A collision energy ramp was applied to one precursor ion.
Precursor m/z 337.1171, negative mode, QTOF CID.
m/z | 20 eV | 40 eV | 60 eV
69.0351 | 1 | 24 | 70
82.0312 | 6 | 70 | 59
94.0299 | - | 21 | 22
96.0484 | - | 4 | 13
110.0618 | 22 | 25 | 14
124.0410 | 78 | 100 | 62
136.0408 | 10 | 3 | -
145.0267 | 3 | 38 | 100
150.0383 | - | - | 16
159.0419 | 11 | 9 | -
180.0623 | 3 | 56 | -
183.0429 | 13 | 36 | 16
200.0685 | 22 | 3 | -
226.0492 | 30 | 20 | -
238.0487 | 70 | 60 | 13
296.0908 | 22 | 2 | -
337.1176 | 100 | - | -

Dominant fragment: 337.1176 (C17H16F3N2O2-) at low energy, 145.0267 (C7H4F3-) at high energy.
Q: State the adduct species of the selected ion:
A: [M-H]-
Q: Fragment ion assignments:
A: 226.0492 C11H7F3NO-, 200.0685 C10H9F3N-, 183.0429 C10H6F3-, 180.0623 C10H8F2N-, 159.0419 C8H6F3-, 145.0267 C7H4F3-, 136.0408 C7H6NO2-, 124.0410 C6H6NO2-
Q: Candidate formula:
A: C17H17F3N2O2
Q: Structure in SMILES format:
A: Cc1noc(C)c1CC(=O)NC1CC1c1ccc(C(F)(F)F)cc1
Q: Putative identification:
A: 2-(3,5-dimethyl-1,2-oxazol-4-yl)-N-[(1R,2S)-2-[4-(trifluoromethyl)phenyl]cyclopropyl]acetamide
